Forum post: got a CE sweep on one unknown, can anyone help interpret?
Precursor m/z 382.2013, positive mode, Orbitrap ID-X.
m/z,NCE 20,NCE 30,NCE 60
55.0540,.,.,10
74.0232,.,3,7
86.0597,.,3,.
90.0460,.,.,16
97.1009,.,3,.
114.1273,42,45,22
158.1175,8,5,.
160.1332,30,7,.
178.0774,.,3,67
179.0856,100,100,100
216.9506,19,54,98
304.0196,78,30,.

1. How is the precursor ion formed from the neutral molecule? [M+H]+
2. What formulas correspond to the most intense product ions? 179.0856 C14H11+; 178.0774 C14H10+; 160.1332 C8H18NO2+; 114.1273 C7H16N+; 90.0460 C7H6+
3. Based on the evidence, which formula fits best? C23H27NO4
4. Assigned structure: c1ccc2c(c1)-c1ccccc1C2COC(=O)NC(CCCCCC)C(=O)O
